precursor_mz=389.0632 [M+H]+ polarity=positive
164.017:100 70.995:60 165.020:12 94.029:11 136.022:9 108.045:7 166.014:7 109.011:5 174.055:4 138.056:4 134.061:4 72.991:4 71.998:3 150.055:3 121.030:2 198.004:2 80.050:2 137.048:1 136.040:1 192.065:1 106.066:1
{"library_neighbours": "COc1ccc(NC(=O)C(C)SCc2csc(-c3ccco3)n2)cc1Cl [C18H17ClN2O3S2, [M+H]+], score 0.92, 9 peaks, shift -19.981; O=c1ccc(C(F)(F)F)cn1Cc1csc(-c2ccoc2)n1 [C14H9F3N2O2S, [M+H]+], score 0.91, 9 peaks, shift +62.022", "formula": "C18H16N2O4S2", "fragments": "164.017 C8H6NOS+; 94.029 C5H4NO+; 70.995 C3H3S+", "groups": "amide; thioether; benzene ring; furan; thiazole", "smiles": "O=C(CCSCc1csc(-c2ccco2)n1)Nc1ccc2c(c1)OCO2", "name": "N-(1,3-dioxaindan-5-yl)-3-({[2-(furan-2-yl)-1,3-thiazol-4-yl]methyl}sulfanyl)propanamide", "instrument": "Bruker timsTOF Pro 2", "collision_energy": "60 eV", "ccs": "181.7"}
